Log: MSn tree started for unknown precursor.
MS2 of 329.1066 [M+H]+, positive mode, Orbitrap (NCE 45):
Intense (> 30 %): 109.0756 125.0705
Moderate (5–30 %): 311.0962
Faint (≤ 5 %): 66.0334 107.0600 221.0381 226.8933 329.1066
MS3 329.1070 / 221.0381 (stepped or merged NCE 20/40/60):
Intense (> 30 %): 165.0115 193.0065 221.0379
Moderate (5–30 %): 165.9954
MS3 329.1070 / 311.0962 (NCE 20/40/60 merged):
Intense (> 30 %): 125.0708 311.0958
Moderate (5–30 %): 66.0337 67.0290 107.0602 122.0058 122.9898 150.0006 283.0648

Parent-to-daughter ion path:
C16H17N4O2S+, minus C6H8N2 gives C10H9N2O2S+
C16H17N4O2S+, minus H2O gives C16H15N4OS+
{"formula": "C16H16N4O2S", "smiles": "CCOc1ccc2nc(NC(=O)c3nc(C)cc(C)n3)sc2c1"}
